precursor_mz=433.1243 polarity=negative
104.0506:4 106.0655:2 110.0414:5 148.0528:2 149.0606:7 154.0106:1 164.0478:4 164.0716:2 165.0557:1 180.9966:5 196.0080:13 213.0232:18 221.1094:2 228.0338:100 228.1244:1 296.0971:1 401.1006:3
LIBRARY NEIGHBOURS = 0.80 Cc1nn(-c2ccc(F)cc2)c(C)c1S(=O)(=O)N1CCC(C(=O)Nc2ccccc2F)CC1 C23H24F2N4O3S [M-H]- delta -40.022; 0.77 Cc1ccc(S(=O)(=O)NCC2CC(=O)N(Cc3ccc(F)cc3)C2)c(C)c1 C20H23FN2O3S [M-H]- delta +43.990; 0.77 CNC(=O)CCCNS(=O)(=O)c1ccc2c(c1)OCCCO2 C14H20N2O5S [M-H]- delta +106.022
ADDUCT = [M-H]-
NEUTRAL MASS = 434.1312
FORMULA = C21H23FN2O5S
GROUPS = ester; amide; methoxy; sulfonamide; benzene ring; piperidine; aryl fluoride
SMILES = COC(=O)Cc1ccc(S(=O)(=O)N2CCC(C(=O)Nc3ccc(F)cc3)CC2)cc1
INSTRUMENT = Bruker timsTOF Pro 2
COLLISION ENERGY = 40 eV
CCS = 192.9
